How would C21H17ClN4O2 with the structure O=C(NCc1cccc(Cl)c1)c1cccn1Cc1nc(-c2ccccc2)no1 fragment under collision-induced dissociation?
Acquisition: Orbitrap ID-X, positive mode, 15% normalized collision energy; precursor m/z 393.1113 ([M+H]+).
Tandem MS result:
80.0494:4[C5H6N+] 105.0445:11[C6H5N2+] 224.0821:21[C13H10N3O+] 226.0977:100[C13H12N3O+] 247.0635:11[C13H12ClN2O+] 252.0768:64[C14H10N3O2+] 275.0586:12 393.1113:15[C21H18ClN4O2+]
